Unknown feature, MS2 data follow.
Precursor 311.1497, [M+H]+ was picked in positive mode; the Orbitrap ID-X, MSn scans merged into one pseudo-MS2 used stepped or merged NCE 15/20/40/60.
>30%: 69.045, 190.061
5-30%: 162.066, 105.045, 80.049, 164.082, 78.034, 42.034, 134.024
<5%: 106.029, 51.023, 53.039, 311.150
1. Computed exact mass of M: 310.1430
2. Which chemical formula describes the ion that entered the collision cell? C17H19N4O2+
3. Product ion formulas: 190.061 C9H8N3O2+, 162.066 C8H8N3O+, 105.045 C6H5N2+, 80.049 C5H6N+, 69.045 C3H5N2+
4. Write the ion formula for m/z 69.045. C3H5N2+
5. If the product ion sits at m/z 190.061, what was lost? C8H11N
6. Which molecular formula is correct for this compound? C17H18N4O2
7. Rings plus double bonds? 11
8. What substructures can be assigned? amide; benzene ring
9. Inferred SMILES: Cc1cc(C)cc(NC(=O)c2cccn2Cc2noc(C)n2)c1
10. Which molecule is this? N-(3,5-dimethylphenyl)-1-[(5-methyl-1,2,4-oxadiazol-3-yl)methyl]-1H-pyrrole-2-carboxamide
